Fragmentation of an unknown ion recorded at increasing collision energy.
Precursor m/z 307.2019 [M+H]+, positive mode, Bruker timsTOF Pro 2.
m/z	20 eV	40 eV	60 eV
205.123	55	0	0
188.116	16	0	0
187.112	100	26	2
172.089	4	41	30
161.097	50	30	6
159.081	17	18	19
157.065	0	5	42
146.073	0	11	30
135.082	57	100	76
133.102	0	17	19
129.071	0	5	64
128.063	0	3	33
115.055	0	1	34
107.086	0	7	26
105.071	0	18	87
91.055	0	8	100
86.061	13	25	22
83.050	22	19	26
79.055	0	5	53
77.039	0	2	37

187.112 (C13H15O+) rules the low-energy spectrum, and 91.055 (C7H7+) rules the high-energy one.
Note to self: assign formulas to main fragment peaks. 205.123 C13H17O2+, 187.112 C13H15O+, 172.089 C12H12O+, 161.097 C11H13O+, 159.081 C11H11O+, 157.065 C11H9O+, 146.073 C10H10O+, 135.082 C9H11O+
Which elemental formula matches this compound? C17H26N2O3
Inferred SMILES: CCN(C)C(=O)NCc1ccc(C)cc1OCC1CCOC1
Give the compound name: 3-ethyl-3-methyl-1-({4-methyl-2-[(oxolan-3-yl)methoxy]phenyl}methyl)urea
